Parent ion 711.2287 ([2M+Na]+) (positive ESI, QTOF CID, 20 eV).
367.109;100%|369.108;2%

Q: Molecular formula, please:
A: C18H20N2O3S
